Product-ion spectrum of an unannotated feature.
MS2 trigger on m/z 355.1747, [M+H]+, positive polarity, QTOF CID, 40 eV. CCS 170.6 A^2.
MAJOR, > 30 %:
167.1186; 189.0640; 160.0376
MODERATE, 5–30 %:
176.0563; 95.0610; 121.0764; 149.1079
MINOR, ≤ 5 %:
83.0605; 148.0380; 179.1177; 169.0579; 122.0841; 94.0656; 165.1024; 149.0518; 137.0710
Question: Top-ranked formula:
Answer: C17H21F3N4O
Question: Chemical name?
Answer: {[(2R,3S)-2-(1-methyl-1H-pyrazol-5-yl)oxan-3-yl]methyl}({[2-(trifluoromethyl)pyridin-4-yl]methyl})amine
Question: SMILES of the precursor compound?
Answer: FC(F)(F)c1cc(CNCC2CCCOC2c2ccnn2C)ccn1
